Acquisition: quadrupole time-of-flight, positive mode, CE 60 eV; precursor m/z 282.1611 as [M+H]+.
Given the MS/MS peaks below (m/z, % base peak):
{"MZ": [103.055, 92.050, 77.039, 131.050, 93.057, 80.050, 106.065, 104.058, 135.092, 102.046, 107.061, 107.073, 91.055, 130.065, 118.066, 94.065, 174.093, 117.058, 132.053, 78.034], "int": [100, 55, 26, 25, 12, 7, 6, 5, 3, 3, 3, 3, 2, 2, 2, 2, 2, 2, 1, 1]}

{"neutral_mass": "281.1528", "precursor_ion": "C17H20N3O+", "fragments": "135.092 C8H11N2+, 131.050 C9H7O+, 106.065 C7H8N+, 103.055 C8H7+, 102.046 C8H6+, 92.050 C6H6N+, 80.050 C5H6N+, 77.039 C6H5+", "diagnostic_ions": "91.055 = benzyl/tropylium, 77.039 = phenyl", "formula": "C17H19N3O", "rdbe": "10", "groups": "lactam; tertiary amine; benzene ring; pyridine", "smiles": "O=C1CC(c2ccccc2)N(Cc2ccccn2)CCN1"}
